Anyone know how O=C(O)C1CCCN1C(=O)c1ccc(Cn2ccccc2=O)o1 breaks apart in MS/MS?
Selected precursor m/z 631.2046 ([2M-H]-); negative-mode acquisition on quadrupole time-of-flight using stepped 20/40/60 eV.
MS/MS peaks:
peaks <- data.frame(mz = c(94.0308, 176.0712, 271.1090, 315.0991),
  intensity = c(19, 4, 23, 100))
Ion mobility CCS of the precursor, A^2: 235.6
